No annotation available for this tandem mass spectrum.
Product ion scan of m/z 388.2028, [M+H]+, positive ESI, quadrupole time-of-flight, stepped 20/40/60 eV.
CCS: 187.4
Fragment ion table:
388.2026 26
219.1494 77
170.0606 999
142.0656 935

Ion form [M+H]+; neutral M computed as 388.2028 - 1.0073 = 387.1955.
How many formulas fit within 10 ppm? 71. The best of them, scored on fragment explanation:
C21H26FN3O3 -0.8 ppm, 100%
C22H30NO3P -2.1 ppm, 96%
C24H25N3O2 +2.2 ppm, 100%
C23H30ClNO2 -2.5 ppm, 96%
C19H26ClN7 +4.4 ppm, 100%
On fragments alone C24H25N3O2 and C19H26ClN7 are a draw. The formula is C24H25N3O2 (+2.2 ppm, RDBE 14).
Fragment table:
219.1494 C13H19N2O+, loss of C11H7NO
170.0606 C11H8NO+, loss of C13H18N2O
142.0656 C10H8N+, loss of C14H18N2O2
Substructure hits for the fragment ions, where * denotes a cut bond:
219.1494 *N1CCCC(CNC(=O)c2ccccc2)C1
170.0606 *C(=O)Cc1cccc2cccnc12
142.0656 *Cc1cccc2cccnc12
Everything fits N-({1-[2-(quinolin-8-yl)acetyl]piperidin-3-yl}methyl)benzamide, C24H25N3O2, SMILES O=C(NCC1CCCN(C(=O)Cc2cccc3cccnc23)C1)c1ccccc1.
